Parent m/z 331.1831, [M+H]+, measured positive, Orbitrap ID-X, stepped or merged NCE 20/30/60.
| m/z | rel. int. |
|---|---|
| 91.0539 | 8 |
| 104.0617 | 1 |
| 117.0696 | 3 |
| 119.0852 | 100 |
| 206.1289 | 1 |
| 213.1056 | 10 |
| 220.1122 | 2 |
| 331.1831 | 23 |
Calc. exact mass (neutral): 330.1766
Composition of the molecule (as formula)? C19H26N2OS
Give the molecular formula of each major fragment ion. 213.1056 C10H17N2OS+, 119.0852 C9H11+, 91.0539 C7H7+
functional_groups: thioether; benzene ring; pyrimidine
Top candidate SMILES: CCCCCc1c(C)[nH]c(SCc2cc(C)ccc2C)nc1=O
